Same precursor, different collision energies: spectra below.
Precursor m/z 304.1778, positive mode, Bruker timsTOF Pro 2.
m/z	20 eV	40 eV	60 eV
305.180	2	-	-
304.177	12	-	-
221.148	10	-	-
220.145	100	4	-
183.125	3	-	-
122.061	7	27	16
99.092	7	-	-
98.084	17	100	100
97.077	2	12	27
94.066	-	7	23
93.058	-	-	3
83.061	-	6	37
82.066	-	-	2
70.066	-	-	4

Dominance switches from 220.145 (C12H18N3O+) to 98.084 (C5H10N2+) across the collision energy range.
{"adduct": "[M+H]+", "fragments": "220.145 C12H18N3O+; 122.061 C7H8NO+; 98.084 C5H10N2+; 97.077 C5H9N2+; 94.066 C6H8N+; 83.061 C4H7N2+", "formula": "C15H21N5O2", "smiles": "Cc1ccc(O)c(CN2CCN(C)C(c3nc(C)no3)C2)n1", "name": "6-methyl-2-{[4-methyl-3-(3-methyl-1,2,4-oxadiazol-5-yl)piperazin-1-yl]methyl}pyridin-3-ol"}
